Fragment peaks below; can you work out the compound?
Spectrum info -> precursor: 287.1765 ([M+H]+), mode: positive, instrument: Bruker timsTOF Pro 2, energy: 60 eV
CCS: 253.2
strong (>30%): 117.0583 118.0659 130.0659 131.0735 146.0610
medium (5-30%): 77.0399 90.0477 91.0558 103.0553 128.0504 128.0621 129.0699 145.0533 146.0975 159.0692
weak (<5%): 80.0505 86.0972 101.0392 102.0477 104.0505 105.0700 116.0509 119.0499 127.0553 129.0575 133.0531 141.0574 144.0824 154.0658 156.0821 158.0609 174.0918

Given [M+H]+, one obtains M = 287.1765 - 1.0073 = 286.1692 Da.
Mass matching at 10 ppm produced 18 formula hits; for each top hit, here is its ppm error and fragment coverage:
C10H22N8S +1.4 ppm, 47%
C8H24FN6O2P +3.4 ppm, 59%
C17H22N2O2 +3.8 ppm, 100%
C12H20F2N6 -8.8 ppm, 52%
C10H19FN8O +9.2 ppm, 62%
best_formula=C17H22N2O2 ppm_error=+3.8 rdbe=8
Diagnostic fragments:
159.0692 C10H9NO+, loss of C7H14NO
146.0975 C10H12N+, loss of C7H11NO2
146.0610 C9H8NO+, loss of C8H15NO
145.0533 C9H7NO+, loss of C8H16NO
131.0735 C9H9N+, loss of C8H14NO2
130.0659 C9H8N+, loss of C8H15NO2; indolylmethyl (quinolinium)
118.0659 C8H8N+, loss of C9H15NO2
117.0583 C8H7N+, loss of C9H16NO2
77.0399 C6H5+, loss of C11H18N2O2; phenyl
Possible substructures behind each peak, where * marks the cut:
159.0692 *c1c[nH]c2cccc(OCC)c12
131.0735 *Cc1c[nH]c2cccc(*)c12
130.0659 *Cc1c[nH]c2cccc(*)c12
118.0659 *c1cccc2[nH]cc(*)c12
Formula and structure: C17H22N2O2; CCOc1cccc2[nH]cc(CC(=O)N3CC(CC)C3)c12
